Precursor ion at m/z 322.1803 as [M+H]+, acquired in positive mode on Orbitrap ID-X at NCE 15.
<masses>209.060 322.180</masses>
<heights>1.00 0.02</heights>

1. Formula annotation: C21H23NO2
2. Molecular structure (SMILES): CC1CCC(N2C(=O)c3ccccc3C2(O)c2ccccc2)CC1
